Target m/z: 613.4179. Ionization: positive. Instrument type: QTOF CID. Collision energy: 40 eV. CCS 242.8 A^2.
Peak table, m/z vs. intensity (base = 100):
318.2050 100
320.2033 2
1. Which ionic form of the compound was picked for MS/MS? [2M+Na]+
2. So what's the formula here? C17H29NO3
